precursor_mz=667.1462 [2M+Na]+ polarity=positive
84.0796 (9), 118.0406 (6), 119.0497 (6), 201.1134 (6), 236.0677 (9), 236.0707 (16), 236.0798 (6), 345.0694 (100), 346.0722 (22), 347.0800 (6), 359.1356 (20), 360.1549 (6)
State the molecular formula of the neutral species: C15H15FN2O3S. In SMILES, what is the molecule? COC(=O)CCNC(=O)c1cnc(Cc2ccc(F)cc2)s1. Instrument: Bruker timsTOF Pro 2. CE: 60 eV. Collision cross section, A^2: 231.8.
